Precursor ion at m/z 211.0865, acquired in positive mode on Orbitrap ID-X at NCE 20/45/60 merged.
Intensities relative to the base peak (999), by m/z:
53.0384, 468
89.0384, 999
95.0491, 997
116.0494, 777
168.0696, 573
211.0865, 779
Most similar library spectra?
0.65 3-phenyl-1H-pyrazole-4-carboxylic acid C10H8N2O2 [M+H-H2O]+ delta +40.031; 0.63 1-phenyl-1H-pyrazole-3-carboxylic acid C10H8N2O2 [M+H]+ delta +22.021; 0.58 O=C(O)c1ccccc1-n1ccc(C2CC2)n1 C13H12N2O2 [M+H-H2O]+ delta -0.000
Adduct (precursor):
[M+H-H2O]+
Possible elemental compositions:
C13H12N2O2 (-0.4 ppm), C10H16ClF3 (+2.3 ppm), C8H13ClN6 (+3.4 ppm), C8H15F3N2S (-4.5 ppm), C7H18Cl2N4 (-4.7 ppm); 7 CHNOPSFCl formulas within 5 ppm
What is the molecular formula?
C13H12N2O2
Give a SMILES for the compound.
O=C(O)c1cc(C2CC2)nn1-c1ccccc1
